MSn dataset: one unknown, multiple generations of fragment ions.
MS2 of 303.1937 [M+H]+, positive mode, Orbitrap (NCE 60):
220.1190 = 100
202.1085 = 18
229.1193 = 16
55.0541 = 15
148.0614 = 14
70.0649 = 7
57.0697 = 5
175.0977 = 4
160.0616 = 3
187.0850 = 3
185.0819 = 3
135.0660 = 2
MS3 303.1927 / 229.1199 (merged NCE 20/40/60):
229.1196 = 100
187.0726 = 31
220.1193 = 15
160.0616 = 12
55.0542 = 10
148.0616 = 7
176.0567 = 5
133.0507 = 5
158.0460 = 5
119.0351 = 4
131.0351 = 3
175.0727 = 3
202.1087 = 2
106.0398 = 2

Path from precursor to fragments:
C15H23N6O+, minus C4H10O gives C11H13N6+
Formula	C15H22N6O
Smiles	CC(C)CNC(=O)c1nc(N2CCCC2)c2cnn(C)c2n1
